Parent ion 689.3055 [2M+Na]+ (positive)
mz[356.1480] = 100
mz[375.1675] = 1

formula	C18H23NO5
fragments	356.1480 C18H23NNaO5+
instrument	Bruker timsTOF Pro 2
collision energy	stepped 20/40/60 eV
ccs	269.0
